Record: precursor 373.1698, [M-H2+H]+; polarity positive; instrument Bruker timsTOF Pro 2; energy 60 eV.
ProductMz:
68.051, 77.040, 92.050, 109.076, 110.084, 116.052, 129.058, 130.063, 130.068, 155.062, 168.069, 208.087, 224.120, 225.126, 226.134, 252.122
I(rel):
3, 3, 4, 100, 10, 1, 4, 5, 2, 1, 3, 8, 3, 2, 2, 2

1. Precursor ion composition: C19H25N4O2S+
2. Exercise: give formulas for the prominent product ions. 208.087 C13H10N3+; 130.063 C9H8N+; 110.084 C6H10N2+; 109.076 C6H9N2+; 92.050 C6H6N+
3. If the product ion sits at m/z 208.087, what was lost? C6H15NO2S
4. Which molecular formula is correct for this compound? C19H26N4O2S
5. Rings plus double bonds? 9
6. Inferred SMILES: Cc1cc(CN2CCc3cc(S(=O)(=O)N4CCCCC4)ccc32)n(C)n1
7. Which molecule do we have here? 1-[(1,3-dimethyl-1H-pyrazol-5-yl)methyl]-5-(piperidine-1-sulfonyl)-2,3-dihydro-1H-indole
